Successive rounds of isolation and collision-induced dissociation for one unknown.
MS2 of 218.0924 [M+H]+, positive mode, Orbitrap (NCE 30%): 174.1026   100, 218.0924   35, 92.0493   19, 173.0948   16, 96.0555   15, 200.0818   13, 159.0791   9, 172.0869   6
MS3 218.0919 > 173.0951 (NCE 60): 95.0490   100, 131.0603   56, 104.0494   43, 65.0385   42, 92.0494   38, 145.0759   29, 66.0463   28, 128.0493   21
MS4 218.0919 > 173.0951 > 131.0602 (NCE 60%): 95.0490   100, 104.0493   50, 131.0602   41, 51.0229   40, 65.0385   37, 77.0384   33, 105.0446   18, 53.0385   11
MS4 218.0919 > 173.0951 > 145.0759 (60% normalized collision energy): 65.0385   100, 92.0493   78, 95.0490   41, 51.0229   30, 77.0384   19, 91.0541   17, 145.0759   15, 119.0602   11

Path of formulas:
C11H12N3O2+ -(CHO2)-> C10H11N3+ -(C2H4N)-> C8H7N2+
C11H12N3O2+ -(CHO2)-> C10H11N3+ -(CH2N)-> C9H9N2+
1. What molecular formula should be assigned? C11H11N3O2
2. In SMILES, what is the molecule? Cn1ccc(Nc2ccc(C(=O)O)cc2)n1
